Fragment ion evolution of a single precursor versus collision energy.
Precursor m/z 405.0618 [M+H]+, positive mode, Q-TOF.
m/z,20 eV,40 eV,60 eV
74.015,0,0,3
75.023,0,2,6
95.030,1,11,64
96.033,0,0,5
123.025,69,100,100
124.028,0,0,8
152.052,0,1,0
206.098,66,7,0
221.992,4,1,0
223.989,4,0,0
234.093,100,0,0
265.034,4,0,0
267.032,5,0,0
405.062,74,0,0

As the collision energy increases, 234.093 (C13H13FNO2+) gives way to 123.025 (C7H4FO+) as the dominant ion.
So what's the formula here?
C19H18BrFN2O2
Report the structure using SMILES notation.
O=C(Nc1cccc(Br)c1)C1CCN(C(=O)c2ccc(F)cc2)CC1
